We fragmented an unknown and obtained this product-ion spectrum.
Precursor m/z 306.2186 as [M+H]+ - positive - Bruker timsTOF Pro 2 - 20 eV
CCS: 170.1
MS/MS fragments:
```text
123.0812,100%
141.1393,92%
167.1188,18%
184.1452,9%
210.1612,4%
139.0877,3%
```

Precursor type [M+H]+; M(neutral) = 306.2186 - 1.0073 = 305.2113 Da.
Entry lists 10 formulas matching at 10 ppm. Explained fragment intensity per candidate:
C10H27N9S +1.0 ppm, 100%
C17H27N3O2 +3.3 ppm, 100%
C12H28ClN7 +6.1 ppm, 45%
C10H24FN9O +8.3 ppm, 100%
C12H25F2N7 -8.6 ppm, 100%
Tied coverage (C17H27N3O2 / C10H27N9S). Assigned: C17H27N3O2 | +3.3 ppm | RDBE 6
Main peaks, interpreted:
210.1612 C11H20N3O+, loss of C6H8O
184.1452 C9H18N3O+, loss of C8H10O
167.1188 C9H15N2O+, loss of C8H13NO
141.1393 C8H17N2+, loss of C9H11NO2
123.0812 C8H11O+, loss of C9H17N3O
The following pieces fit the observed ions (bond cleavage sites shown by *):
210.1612 *C(C)NC(=O)N1CCCN(C2CC2)CC1
184.1452 *NC(=O)N1CCCN(C2CC2)CC1
167.1188 *C(=O)N1CCCN(C2CC2)CC1
141.1393 *N1CCCN(C2CC2)CC1
So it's Cc1cc(C(C)NC(=O)N2CCCN(C3CC3)CC2)c(C)o1, which fits C17H27N3O2.
